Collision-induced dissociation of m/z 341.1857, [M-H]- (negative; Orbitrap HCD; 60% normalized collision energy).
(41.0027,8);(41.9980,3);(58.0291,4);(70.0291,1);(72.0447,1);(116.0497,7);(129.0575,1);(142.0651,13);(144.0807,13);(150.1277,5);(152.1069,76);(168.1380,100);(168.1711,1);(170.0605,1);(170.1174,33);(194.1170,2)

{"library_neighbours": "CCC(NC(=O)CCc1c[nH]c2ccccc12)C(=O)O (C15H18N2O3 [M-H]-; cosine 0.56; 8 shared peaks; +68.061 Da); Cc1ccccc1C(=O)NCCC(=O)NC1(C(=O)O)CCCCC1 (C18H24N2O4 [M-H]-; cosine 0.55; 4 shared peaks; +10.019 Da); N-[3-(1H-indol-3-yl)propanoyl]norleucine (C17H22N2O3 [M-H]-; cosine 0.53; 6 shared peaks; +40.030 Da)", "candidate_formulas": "C14H27N6O2P (-1.0 ppm), C17H30ClF3O (-2.2 ppm), C18H28F2N2S (-3.4 ppm), C16H22N8O (+3.9 ppm), C20H26N2O3 (-4.0 ppm); 19 CHNOPSFCl formulas within 5 ppm", "formula": "C20H26N2O3", "precursor_ion": "C20H25N2O3-", "fragments": "170.1174 C9H16NO2-, 168.1380 C10H18NO-, 152.1069 C9H14NO-, 144.0807 C10H10N-, 142.0651 C10H8N-", "diagnostic_ions": "41.9980 = cyanate", "rdbe": "9", "class": "Carboxylic acids and derivatives / Amino acids, peptides, and analogues", "smiles": "N(CC1(CC(=O)O)CCCCC1)C(=O)CCc1c[nH]c2ccccc12"}
